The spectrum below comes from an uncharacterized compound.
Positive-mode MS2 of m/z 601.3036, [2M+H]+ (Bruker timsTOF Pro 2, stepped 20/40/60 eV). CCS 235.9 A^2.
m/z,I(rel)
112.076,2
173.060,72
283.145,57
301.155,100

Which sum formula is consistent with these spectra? C17H20N2O3
Structure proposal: Cc1cc2occ(C(=O)NCC3CCCC(=O)N3)c2cc1C
What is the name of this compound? 5,6-dimethyl-N-{[(2R)-6-oxopiperidin-2-yl]methyl}-1-benzofuran-3-carboxamide
